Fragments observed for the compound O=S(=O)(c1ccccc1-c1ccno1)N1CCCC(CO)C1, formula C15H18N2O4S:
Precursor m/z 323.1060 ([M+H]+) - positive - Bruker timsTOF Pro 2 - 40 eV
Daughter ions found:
Large: [89.039,96.081,114.092,116.050,153.001,208.007]
Medium: [72.045,84.081,85.089,86.061,94.066,97.088,98.098,100.077,109.012,130.030,134.006,135.999,144.045,249.033]
